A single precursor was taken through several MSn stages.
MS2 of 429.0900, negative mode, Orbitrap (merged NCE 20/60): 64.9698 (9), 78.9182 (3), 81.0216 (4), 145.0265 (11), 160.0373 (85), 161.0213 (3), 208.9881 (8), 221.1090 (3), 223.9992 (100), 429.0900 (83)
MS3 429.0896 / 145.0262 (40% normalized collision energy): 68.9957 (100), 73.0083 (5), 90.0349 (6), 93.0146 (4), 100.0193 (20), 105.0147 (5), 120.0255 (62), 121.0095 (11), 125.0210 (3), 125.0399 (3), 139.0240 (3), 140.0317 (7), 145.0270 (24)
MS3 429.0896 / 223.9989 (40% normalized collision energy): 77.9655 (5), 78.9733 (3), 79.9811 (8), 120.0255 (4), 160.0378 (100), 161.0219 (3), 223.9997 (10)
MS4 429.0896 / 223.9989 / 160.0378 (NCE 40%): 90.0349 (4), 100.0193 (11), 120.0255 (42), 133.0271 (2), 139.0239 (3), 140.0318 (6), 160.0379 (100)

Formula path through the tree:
C19H17F4N2O3S-, minus C12H13FN2O3S gives C7H4F3-
adduct	[M-H]-
formula	C19H18F4N2O3S
smiles	O=C1CC(CNS(=O)(=O)c2cccc(C(F)(F)F)c2)CN1Cc1ccc(F)cc1
